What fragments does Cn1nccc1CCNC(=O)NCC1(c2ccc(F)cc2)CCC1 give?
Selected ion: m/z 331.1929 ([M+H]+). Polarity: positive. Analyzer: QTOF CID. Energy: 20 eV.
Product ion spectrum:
109.0451; 0.03 | 109.0764; 0.46 | 126.1030; 0.74 | 152.0823; 0.13 | 163.0922; 0.11
180.1189; 0.06 | 223.1252; 0.02 | 331.1935; 1.00
CCS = 172.8
